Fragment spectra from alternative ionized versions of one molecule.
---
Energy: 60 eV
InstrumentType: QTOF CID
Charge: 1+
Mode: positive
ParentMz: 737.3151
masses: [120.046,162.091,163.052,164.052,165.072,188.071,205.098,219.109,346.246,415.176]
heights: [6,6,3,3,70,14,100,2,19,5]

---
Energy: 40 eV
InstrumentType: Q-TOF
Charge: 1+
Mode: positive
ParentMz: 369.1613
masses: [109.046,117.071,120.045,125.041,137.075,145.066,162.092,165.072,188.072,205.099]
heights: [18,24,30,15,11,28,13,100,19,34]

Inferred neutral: 368.1539 from 737.3151 as [2M+H]+; 368.1540 from 369.1613 as [M+H]+
- From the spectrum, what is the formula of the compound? C21H21FN2O3
- Write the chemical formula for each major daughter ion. from the [2M+H]+ precursor, 188.071 C11H10NO2+; 162.091 C10H12NO+
- Assigned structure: O=C(NC1CCCOc2c(F)cccc21)c1ccc(NC(=O)C2CC2)cc1
